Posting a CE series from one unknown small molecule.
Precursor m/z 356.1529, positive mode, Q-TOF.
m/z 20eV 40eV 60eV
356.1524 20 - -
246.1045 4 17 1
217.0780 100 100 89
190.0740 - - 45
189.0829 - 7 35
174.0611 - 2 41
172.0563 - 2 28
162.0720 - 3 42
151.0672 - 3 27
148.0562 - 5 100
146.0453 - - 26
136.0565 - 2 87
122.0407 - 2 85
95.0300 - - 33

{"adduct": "[M+H]+", "fragments": "246.1045 C13H13FN3O+, 217.0780 C12H10FN2O+, 189.0829 C11H10FN2+, 174.0611 C10H7FN2+, 172.0563 C11H7FN+, 95.0300 C6H4F+", "formula": "C18H18FN5O2", "smiles": "c1(CNC(=O)c2c(C)nn(-c3ccc(F)cc3)c2C)nc(C2CC2)no1"}
